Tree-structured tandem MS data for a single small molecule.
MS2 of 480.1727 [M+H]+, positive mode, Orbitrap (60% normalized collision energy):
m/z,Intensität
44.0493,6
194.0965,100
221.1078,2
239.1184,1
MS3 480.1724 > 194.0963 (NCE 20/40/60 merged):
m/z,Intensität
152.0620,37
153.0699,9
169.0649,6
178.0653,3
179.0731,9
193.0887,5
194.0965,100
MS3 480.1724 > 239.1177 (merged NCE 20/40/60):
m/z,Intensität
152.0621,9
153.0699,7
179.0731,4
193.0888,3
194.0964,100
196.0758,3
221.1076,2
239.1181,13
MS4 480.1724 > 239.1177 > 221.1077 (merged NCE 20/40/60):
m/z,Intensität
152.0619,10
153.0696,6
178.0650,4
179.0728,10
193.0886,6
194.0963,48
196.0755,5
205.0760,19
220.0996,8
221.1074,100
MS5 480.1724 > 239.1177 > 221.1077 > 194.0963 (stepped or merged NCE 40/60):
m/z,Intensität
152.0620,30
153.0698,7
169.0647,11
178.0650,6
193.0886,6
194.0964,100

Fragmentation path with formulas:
C26H24F2N3O4+ -(C12H12F2N2O4)-> C14H12N+
C26H24F2N3O4+ -(C11H9F2NO3)-> C15H15N2O+ -(H2O)-> C15H13N2+ -(CHN)-> C14H12N+
1. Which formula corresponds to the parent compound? C26H23F2N3O4
2. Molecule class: Carboxylic acids and derivatives / Amino acids, peptides, and analogues
3. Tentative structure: CC(NC(=O)C(O)c1cc(F)cc(F)c1)C(=O)NC1C(=O)N(C)c2ccccc2-c2ccccc21
